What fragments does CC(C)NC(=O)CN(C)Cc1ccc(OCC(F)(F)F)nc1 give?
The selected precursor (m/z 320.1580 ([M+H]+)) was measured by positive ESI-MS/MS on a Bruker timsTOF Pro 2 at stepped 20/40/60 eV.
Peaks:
190.048:100 320.158:13 162.053:12 233.090:6 110.022:6 93.057:5 142.047:4 83.010:2 92.050:2
